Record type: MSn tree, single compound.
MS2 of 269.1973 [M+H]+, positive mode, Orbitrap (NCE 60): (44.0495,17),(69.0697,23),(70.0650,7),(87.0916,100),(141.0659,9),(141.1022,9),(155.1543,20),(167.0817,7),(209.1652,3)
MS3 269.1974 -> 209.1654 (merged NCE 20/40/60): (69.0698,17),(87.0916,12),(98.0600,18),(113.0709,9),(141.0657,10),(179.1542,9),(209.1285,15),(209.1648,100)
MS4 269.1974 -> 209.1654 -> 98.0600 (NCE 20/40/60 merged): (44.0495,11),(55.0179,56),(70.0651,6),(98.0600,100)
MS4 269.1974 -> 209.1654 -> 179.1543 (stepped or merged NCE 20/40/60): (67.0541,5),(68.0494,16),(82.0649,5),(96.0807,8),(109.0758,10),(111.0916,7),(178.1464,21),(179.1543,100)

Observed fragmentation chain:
C13H25N4O2+ -(CH4N2O)-> C12H21N2O+ -(C7H13N)-> C5H8NO+
C13H25N4O2+ -(CH4N2O)-> C12H21N2O+ -(CH2O)-> C11H19N2+
Chemical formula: C13H24N4O2
SMILES: C1CCC(N2CCN(C(=O)CCNC(N)=O)CC2)C1
